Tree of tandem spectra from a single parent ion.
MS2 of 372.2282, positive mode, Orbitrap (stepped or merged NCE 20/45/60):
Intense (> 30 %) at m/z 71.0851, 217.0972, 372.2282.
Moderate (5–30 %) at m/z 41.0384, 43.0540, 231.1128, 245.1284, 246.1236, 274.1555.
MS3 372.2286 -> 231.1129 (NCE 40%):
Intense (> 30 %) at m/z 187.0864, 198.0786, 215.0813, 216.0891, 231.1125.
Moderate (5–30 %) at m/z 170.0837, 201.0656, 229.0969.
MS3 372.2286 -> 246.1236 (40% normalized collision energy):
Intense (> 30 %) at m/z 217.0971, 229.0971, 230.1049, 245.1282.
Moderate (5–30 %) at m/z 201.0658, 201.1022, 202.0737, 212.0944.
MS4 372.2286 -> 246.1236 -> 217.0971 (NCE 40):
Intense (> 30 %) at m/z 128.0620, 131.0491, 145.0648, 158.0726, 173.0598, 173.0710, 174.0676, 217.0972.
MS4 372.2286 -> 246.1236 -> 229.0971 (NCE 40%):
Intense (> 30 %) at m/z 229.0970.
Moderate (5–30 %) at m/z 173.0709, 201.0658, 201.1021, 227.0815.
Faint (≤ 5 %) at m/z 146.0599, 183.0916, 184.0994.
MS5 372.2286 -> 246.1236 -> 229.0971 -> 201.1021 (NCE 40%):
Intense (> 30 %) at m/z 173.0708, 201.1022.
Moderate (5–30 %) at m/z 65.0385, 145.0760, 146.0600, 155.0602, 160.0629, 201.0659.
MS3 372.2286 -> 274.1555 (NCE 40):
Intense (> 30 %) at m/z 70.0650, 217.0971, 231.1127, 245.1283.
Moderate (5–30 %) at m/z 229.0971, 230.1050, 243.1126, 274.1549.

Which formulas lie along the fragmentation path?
C21H30N3O3+ -(C8H15NO)-> C13H15N2O2+
C21H30N3O3+ -(C8H14O)-> C13H16N3O2+ -(CH3N)-> C12H13N2O2+
C21H30N3O3+ -(C8H14O)-> C13H16N3O2+ -(H3N)-> C13H13N2O2+ -(CO)-> C12H13N2O+
C21H30N3O3+ -(C6H10O)-> C15H20N3O2+
adduct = [M+H]+
formula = C21H29N3O3
smiles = c1c(-c2cc3n(n2)CCCN(C(=O)C(CC)CC)C3)ccc(OC)c1OC
name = 1-[2-(3,4-DIMETHOXYPHENYL)-4H,5H,6H,7H,8H-PYRAZOLO[1,5-A][1,4]DIAZEPIN-5-YL]-2-ETHYLBUTAN-1-ONE
